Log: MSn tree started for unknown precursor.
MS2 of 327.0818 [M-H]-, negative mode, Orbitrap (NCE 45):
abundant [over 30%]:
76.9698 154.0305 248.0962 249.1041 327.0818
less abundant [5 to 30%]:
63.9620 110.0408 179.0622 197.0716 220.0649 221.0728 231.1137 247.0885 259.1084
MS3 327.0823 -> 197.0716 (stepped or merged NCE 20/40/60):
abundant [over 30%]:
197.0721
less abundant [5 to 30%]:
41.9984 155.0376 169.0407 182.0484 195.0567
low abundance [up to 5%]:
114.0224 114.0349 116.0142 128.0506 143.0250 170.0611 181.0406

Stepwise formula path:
C14H16FN2O4S- -(C2H7FO3S)-> C12H9N2O-
{"formula": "C14H17FN2O4S", "smiles": "CS(=O)(=O)Nc1cc(C(=O)N2CCOCC23CC3)ccc1F"}
